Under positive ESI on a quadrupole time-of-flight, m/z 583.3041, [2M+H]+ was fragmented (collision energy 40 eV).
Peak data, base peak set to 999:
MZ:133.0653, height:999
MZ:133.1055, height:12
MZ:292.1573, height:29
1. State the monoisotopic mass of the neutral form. 291.1471
2. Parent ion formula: C32H43N2O8+
3. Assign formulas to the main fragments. 133.0653 C9H9O+
4. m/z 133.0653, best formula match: C9H9O+
5. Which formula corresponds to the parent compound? C16H21NO4
6. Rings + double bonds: 7
7. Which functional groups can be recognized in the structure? carboxylic acid; amide; benzene ring
8. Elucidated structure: Cc1ccc(C)c(C(=O)N(CC(=O)O)C2CCOCC2)c1
